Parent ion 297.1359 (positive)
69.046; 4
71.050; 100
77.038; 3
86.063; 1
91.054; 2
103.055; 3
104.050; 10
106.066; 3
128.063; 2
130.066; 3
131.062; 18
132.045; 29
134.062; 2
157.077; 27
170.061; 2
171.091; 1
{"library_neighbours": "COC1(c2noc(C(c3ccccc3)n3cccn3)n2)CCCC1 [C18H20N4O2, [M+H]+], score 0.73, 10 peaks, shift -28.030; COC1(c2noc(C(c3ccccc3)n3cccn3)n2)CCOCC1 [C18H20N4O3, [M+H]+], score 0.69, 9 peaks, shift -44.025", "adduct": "[M+H]+", "neutral_mass": "296.1273", "formula": "C16H16N4O2", "fragments": "157.077 C10H9N2+; 131.062 C8H7N2+; 71.050 C4H7O+", "rdbe": "11", "smiles": "c1ccc(C(c2nc(C3CCCO3)no2)n2cccn2)cc1", "instrument": "Bruker timsTOF Pro 2", "collision_energy": "40 eV"}
